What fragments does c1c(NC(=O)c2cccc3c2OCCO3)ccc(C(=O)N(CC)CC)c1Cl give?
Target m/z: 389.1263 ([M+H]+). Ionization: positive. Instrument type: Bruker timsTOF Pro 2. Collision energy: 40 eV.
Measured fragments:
72.0447 5 C3H6NO+
100.0763 5 C5H10NO+
163.0398 100 C9H7O3+
316.0368 4 C16H11ClNO4+
389.1261 3 C20H22ClN2O4+
CCS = 196.4
